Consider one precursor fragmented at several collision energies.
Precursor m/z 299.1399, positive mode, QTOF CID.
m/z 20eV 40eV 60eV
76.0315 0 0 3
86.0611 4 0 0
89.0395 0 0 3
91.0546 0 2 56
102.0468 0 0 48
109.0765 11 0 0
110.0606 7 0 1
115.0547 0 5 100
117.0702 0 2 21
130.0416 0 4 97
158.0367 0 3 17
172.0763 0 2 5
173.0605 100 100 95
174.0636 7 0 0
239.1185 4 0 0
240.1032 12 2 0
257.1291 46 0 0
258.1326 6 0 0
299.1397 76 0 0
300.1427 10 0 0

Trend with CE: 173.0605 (C11H9O2+) dominant early, 115.0547 (C9H7+) dominant late.
Which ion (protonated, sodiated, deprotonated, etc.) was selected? [M+H]+. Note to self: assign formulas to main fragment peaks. 257.1291 C15H17N2O2+; 173.0605 C11H9O2+; 158.0367 C10H6O2+; 130.0416 C9H6O+; 117.0702 C9H9+; 115.0547 C9H7+; 109.0765 C6H9N2+; 102.0468 C8H6+. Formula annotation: C17H18N2O3. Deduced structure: Cc1nc(C)oc1CNC(=O)c1coc2ccc(CC)cc12.
